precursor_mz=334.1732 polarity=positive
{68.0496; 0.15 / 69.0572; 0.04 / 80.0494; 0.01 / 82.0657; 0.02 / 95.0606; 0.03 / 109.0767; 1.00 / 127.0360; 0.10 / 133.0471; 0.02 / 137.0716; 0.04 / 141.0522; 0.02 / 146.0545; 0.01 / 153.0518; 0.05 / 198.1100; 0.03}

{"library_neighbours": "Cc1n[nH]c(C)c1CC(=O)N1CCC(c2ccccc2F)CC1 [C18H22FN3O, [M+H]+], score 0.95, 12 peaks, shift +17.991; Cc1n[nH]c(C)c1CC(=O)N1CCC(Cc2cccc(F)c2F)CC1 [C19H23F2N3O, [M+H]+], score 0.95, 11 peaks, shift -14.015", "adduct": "[M+H]+", "neutral_mass": "333.1653", "formula": "C18H21F2N3O", "fragments": "153.0518 C9H7F2+, 137.0716 C7H9N2O+, 127.0360 C7H5F2+, 69.0572 C4H7N+, 68.0496 C4H6N+", "smiles": "Cc1n[nH]c(C)c1CC(=O)N1CCC(c2cccc(F)c2F)CC1", "instrument": "Bruker timsTOF Pro 2", "collision_energy": "60 eV", "ccs": "186.8"}
